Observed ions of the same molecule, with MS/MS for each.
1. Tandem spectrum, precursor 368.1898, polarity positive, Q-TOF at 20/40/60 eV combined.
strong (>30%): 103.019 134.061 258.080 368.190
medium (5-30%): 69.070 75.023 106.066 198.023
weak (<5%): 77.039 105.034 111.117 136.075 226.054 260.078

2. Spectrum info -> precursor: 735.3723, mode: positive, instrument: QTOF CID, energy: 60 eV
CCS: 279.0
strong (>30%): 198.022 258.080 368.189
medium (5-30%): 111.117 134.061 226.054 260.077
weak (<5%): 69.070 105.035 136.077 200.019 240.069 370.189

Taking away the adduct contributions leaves 367.1825 from 368.1898 as [M+H]+; 367.1825 from 735.3723 as [2M+H]+.
Q: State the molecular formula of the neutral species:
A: C19H29NO4S
Q: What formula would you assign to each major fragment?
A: from the [2M+H]+ precursor, 368.189 C19H30NO4S+; 258.080 C11H16NO4S+; 226.054 C10H12NO3S+; 198.022 C8H8NO3S+; 134.061 C8H8NO+
Q: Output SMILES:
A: COCCS(=O)(=O)c1ccc(C(=O)N(C)C2CCC(C)(C)CC2)cc1
Q: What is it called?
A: N-(4,4-dimethylcyclohexyl)-4-(2-methoxyethanesulfonyl)-N-methylbenzamide
